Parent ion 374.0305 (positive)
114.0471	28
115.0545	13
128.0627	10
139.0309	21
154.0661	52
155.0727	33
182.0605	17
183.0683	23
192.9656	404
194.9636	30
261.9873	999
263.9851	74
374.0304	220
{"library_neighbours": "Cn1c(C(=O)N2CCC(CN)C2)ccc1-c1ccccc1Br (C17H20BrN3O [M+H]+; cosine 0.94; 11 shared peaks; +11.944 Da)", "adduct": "[M+H]+", "formula": "C17H13BrFN3O", "fragments": "261.9873 C12H9BrNO+, 155.0727 C11H9N+", "rdbe": "12", "smiles": "Cn1c(C(=O)Nc2ccncc2F)ccc1-c1ccccc1Br", "instrument": "Bruker timsTOF Pro 2", "collision_energy": "20/40/60 eV combined", "ccs": "182.3"}
